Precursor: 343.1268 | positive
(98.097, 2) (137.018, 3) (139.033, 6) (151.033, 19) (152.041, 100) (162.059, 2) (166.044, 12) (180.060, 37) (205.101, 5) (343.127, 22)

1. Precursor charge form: [M+H]+
2. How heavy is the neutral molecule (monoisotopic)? 342.1184
3. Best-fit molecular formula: C14H22N4O2S2
4. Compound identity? N,3-dimethyl-N-({6-methylimidazo[2,1-b][1,3]thiazol-5-yl}methyl)piperidine-1-sulfonamide
5. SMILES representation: c1csc2nc(C)c(CN(C)S(=O)(=O)N3CCCC(C)C3)n12
6. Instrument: Bruker timsTOF Pro 2
7. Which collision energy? 40 eV
8. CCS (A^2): 177.1
